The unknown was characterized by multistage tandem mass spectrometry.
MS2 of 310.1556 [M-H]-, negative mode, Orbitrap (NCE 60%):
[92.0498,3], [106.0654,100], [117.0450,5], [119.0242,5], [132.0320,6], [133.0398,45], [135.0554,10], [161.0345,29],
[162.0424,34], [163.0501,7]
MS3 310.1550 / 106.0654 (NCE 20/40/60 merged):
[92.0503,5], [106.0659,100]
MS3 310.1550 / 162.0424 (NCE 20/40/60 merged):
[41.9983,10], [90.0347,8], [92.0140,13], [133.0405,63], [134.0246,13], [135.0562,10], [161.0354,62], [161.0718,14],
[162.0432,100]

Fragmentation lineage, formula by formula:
C18H20N3O2-, minus C11H12N2O2 gives C7H8N-
C18H20N3O2-, minus C10H14N gives C8H6N2O2-
FORMULA: C18H21N3O2
SMILES: c1(N(C)CCCNc2cccc3c2NC(=O)CO3)ccccc1
